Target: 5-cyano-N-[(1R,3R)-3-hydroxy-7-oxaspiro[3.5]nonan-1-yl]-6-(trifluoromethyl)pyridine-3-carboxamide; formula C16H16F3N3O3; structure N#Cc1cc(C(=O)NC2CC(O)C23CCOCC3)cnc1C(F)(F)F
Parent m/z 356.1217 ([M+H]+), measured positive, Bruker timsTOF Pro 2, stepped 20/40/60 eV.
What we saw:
DOMINANT, >30%	338.112 199.013 171.017 123.081 105.070 93.070 77.039
INTERMEDIATE, 5-30%	356.122 320.101 308.101 216.039 150.056 111.081 103.055 95.086 92.052 91.055 81.071 79.055 67.055
